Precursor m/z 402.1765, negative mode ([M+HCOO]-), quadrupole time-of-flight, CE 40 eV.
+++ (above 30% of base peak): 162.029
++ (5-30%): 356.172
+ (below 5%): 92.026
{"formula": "C16H22F3N5O", "fragments": "356.172 C16H21F3N5O-, 162.029 C5H3F3N3-", "smiles": "O=C(NCCNc1nccc(C(F)(F)F)n1)C1CC1C1CCNCC1"}
